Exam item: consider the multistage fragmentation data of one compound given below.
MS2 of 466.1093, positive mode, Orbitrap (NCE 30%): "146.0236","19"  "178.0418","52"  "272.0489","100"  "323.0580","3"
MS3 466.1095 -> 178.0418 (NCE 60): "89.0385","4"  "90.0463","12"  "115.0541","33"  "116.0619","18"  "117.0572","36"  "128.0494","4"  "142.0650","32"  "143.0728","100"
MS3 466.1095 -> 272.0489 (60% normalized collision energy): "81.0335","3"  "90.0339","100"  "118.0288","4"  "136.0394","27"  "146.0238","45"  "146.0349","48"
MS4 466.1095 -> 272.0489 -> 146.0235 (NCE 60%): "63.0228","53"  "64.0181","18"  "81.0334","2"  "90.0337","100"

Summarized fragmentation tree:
C23H21ClN5O2S+ -(C13H12N4O2S)-> C10H9ClN+
C23H21ClN5O2S+ -(C10H11ClN2)-> C13H10N3O2S+ -(C5H6N2S)-> C8H4NO2+
Precursor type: [M+H]+. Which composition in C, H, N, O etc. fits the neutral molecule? C23H20ClN5O2S. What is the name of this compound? N-(3-{[2-(5-CHLORO-1H-INDOL-3-YL)ETHYL]CARBAMOYL}PHENYL)-5-CYCLOPROPYL-1,3,4-THIADIAZOLE-2-CARBOXAMIDE. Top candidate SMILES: O=C(NCCc1c[nH]c2ccc(Cl)cc12)c1cccc(NC(=O)c2nnc(C3CC3)s2)c1.
